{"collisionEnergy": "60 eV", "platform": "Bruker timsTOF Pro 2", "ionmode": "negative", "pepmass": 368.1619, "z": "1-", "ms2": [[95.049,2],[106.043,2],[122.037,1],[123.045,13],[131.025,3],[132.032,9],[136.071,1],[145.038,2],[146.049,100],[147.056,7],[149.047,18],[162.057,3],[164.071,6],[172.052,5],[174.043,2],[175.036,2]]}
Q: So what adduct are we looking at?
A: [M-H]-
Q: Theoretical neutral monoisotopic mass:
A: 369.1689
Q: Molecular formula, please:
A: C20H23N3O4
Q: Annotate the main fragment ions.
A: 172.052 C9H6N3O-; 147.056 C8H7N2O-; 146.049 C8H6N2O-
Q: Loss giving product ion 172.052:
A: C11H16O3
Q: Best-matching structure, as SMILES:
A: COc1cc(C)c(C(C)NC(=O)c2ccc3[nH]c(=O)n(C)c3c2)cc1OC
Q: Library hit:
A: N-[1-(4,5-dimethoxy-2-methylphenyl)ethyl]-3-methyl-2-oxo-2,3-dihydro-1H-1,3-benzodiazole-5-carboxamide
